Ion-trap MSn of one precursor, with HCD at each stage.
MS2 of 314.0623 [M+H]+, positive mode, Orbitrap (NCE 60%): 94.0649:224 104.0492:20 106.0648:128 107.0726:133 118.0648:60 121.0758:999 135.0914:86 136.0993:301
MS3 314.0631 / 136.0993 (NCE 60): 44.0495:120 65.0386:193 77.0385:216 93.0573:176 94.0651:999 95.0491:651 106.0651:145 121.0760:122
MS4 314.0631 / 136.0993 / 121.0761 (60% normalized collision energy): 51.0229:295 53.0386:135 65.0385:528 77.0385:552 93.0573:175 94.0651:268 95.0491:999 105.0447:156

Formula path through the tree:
C12H16N3O3S2+, minus C4H4NO3S2 gives C8H12N2+, minus CH3 gives C7H9N2+
1. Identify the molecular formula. C12H15N3O3S2
2. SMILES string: COc1cc(S(=O)(=O)Nc2ccccc2N(C)C)sn1
